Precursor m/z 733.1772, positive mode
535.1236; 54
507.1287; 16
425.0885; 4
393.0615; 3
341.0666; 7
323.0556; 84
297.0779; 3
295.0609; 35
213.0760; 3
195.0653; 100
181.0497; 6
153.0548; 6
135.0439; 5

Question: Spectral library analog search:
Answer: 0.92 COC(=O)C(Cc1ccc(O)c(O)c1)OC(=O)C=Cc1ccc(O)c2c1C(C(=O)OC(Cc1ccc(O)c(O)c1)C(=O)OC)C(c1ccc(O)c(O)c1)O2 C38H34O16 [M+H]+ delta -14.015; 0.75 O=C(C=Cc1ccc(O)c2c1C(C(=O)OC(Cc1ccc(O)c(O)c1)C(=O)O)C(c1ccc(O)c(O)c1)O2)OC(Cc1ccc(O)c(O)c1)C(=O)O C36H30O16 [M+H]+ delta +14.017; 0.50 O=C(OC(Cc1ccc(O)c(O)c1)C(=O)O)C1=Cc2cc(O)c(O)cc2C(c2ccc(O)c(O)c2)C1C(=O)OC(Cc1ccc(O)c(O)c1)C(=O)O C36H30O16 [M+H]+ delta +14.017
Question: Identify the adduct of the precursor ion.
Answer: [M+H]+
Question: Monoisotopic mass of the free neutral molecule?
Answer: 732.1690
Question: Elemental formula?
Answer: C37H32O16
Question: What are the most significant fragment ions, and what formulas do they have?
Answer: 535.1236 C28H23O11+, 507.1287 C27H23O10+, 323.0556 C18H11O6+, 295.0609 C17H11O5+, 195.0653 C10H11O4+
Question: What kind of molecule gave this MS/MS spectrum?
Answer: Phenylpropanoids and polyketides / 2-arylbenzofuran flavonoids
Question: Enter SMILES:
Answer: COC(=O)C(Cc1ccc(O)c(O)c1)OC(=O)C=Cc1ccc(O)c2c1C(C(=O)OC(Cc1ccc(O)c(O)c1)C(=O)O)C(c1ccc(O)c(O)c1)O2
Question: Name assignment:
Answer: 9'-Methyl lithospermate B
Question: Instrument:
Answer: Orbitrap ID-X
Question: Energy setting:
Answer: NCE 15%
